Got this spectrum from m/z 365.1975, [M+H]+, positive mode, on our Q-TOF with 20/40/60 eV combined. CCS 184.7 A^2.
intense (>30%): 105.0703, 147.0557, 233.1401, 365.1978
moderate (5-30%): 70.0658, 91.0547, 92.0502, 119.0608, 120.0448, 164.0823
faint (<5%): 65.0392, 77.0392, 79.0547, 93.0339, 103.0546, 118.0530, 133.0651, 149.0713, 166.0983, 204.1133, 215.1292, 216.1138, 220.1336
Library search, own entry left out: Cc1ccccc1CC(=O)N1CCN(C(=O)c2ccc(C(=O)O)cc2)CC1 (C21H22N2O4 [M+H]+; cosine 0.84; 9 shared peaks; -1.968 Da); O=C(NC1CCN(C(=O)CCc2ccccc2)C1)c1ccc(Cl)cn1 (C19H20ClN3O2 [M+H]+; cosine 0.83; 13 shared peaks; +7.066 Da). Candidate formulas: C21H24N4O2 (+0.8 ppm), C14H24N10S (-1.1 ppm), C13H28F4N4OS (-4.9 ppm), C16H30FN2O4P (-6.9 ppm); 49 CHNOPSFCl formulas within 10 ppm. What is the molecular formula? C21H24N4O2. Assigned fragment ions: 233.1401 C12H17N4O+, 147.0557 C8H7N2O+, 120.0448 C7H6NO+, 119.0608 C7H7N2+, 105.0703 C8H9+, 92.0502 C6H6N+, 91.0547 C7H7+, 70.0658 C4H8N+. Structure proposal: O=C(NC1CCN(C(=O)CCc2ccccc2)C1)c1cncnc1C1CC1.
